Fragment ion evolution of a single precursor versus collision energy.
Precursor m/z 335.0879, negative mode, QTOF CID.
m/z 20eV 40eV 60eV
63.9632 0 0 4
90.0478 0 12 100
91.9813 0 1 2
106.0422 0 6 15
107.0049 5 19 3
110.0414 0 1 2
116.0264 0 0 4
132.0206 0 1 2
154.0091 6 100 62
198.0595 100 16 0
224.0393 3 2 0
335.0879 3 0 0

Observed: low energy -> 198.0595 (C9H12NO2S-) base peak; high energy -> 90.0478 (C7H6-) base peak.
Q: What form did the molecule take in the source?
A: [M-H]-
Q: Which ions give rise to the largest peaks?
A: 198.0595 C9H12NO2S-; 90.0478 C7H6-
Q: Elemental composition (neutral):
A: C16H17FN2O3S
Q: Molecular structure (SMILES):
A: CCNS(=O)(=O)c1ccc(CC(=O)Nc2cccc(F)c2)cc1
Q: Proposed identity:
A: 2-[4-(ethylsulfamoyl)phenyl]-N-(3-fluorophenyl)acetamide
